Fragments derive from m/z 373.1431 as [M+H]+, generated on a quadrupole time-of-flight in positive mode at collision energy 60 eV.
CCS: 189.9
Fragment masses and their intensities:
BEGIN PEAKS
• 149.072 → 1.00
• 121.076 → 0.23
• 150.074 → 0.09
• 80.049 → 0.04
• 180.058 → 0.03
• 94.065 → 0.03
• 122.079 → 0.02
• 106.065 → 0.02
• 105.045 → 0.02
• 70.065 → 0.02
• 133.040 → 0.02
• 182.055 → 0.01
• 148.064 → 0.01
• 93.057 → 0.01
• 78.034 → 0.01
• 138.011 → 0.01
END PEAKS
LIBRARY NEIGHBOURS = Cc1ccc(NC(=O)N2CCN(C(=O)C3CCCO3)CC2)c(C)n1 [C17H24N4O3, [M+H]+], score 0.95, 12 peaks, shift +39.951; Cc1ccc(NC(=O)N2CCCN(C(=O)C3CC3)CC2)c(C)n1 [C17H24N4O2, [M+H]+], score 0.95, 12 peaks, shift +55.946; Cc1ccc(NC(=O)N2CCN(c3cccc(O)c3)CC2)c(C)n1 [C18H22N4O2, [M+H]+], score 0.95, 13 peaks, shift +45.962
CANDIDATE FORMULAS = C19H21ClN4O2 (+1.4 ppm), C9H21F5N6O2S (-2.3 ppm), C22H19F3O2 (+5.7 ppm); 106 CHNOPSFCl formulas within 10 ppm
FORMULA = C19H21ClN4O2
FRAGMENTS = 180.058 C10H11ClN+; 149.072 C8H9N2O+; 121.076 C7H9N2+; 94.065 C6H8N+; 80.049 C5H6N+
RDBE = 11
GROUPS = lactam; urea; benzene ring; pyridine; aryl chloride
NAME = 1-[1-(2-chlorophenyl)-2-oxopiperidin-3-yl]-3-(2,6-dimethylpyridin-3-yl)urea
SMILES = N(C(=O)Nc1ccc(C)nc1C)C1CCCN(c2ccccc2Cl)C1=O
